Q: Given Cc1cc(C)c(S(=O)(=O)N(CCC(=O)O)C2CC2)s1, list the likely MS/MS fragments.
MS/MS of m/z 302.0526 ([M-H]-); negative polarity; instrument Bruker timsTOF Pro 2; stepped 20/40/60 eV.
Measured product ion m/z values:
111.027:25.9 174.990:7.8 230.032:100.0
CCS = 166.9
